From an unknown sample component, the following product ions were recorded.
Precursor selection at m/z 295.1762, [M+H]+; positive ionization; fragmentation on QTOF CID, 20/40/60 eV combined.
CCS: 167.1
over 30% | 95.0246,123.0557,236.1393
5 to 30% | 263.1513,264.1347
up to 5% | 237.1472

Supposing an [M+H]+ ion, M works out to 295.1762 - 1.0073 = 294.1689 Da.
Accurate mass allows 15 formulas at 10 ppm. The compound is C14H22N4O3 (-0.9 ppm, 6 rings plus double bonds).
My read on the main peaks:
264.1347 C13H18N3O3+, loss of methylamine (CH5N)
263.1513 C13H19N4O2+, loss of methanol (CH4O)
236.1393 C12H18N3O2+, loss of C2H5NO
123.0557 C6H7N2O+, loss of C8H16N2O2
95.0246 C4H3N2O+, loss of C10H20N2O2
Confirmed: CCn1cc(C(=O)N2CCCC2(COC)C(=O)NC)cn1 (C14H22N4O3).
